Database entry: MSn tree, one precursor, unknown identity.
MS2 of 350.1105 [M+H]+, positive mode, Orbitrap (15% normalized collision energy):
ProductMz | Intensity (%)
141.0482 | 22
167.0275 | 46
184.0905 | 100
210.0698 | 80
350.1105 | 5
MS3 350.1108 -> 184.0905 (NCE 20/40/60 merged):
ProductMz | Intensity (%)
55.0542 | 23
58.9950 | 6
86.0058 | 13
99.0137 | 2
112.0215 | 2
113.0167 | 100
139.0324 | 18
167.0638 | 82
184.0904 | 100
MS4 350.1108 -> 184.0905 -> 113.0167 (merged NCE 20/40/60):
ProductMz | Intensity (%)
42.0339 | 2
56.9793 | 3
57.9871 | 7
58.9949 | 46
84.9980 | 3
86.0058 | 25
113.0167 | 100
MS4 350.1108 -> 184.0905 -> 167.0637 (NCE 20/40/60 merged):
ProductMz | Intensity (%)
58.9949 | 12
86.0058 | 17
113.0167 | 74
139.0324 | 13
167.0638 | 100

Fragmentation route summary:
C15H20N5OS2+ -(C7H6N2OS)-> C8H14N3S+ -(C4H9N)-> C4H5N2S+
C15H20N5OS2+ -(C7H6N2OS)-> C8H14N3S+ -(H3N)-> C8H11N2S+
Predicted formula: C15H19N5OS2. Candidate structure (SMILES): C1(c2csc(NC(=O)NC3CCN(c4nccs4)CC3)n2)CC1.
